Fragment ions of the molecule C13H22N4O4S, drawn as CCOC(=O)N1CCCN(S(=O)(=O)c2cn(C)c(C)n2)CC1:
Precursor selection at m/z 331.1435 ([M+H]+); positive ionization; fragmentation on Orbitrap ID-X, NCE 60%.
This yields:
(285.1024;10),
(177.0328;100) <C5H9N2O3S+>,
(141.0656;92) <C6H9N2O2+>,
(123.0550;27) <C6H7N2O+>,
(97.0757;11) <C5H9N2+>,
(95.0600;28) <C5H7N2+>,
(70.0647;12) <C4H8N+>,
(42.0336;64) <C2H4N+>
